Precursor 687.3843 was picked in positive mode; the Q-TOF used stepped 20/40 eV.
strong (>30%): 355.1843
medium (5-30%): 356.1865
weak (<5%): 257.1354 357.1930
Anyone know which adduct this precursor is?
[2M+Na]+
Formula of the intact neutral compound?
C16H24N6O2
